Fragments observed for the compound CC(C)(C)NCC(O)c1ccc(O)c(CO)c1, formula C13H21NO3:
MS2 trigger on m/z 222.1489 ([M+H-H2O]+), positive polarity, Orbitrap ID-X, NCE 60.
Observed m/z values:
msms = [
    (55.0175, 31),
    (57.0695, 52),
    (79.0537, 54),
    (80.0490, 25),
    (81.0330, 10),
    (91.0537, 91),
    (93.0694, 53),
    (95.0487, 39),
    (103.0537, 58),
    (106.0646, 9),
    (117.0570, 10),
    (118.0646, 14),
    (120.0802, 30),
    (121.0643, 100),
    (130.0647, 61),
    (131.0484, 9),
    (133.0518, 63),
    (148.0752, 30)
]
